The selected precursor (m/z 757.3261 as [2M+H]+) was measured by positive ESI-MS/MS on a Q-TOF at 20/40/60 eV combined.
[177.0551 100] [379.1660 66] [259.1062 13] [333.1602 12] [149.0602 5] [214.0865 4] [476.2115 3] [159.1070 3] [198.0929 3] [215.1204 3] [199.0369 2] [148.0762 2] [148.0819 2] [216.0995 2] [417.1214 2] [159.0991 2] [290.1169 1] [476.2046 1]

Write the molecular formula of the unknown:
C22H22N2O4
Annotate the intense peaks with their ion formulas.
379.1660 C22H23N2O4+; 177.0551 C10H9O3+; 149.0602 C9H9O2+
Structure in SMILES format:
CCc1cccc2c(CC(=O)NC(C(=O)O)c3ccc4c(c3)CCO4)c[nH]c12
